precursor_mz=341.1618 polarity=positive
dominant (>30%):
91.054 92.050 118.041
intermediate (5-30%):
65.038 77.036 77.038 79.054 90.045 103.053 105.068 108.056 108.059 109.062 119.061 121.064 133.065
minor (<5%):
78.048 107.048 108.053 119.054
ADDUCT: [M+H]+
FORMULA: C18H20N4O3
FRAGMENTS: 133.065 C9H9O+, 118.041 C6H4N3+, 92.050 C6H6N+, 91.054 C7H7+, 77.038 C6H5+
DIAGNOSTIC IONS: 91.054 = benzyl/tropylium, 77.038 = phenyl
SMILES: COc1ccccc1C(CO)NCc1nc(-c2cc(C)ccn2)no1
INSTRUMENT: Bruker timsTOF Pro 2
COLLISION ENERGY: 60 eV
CCS: 181.9
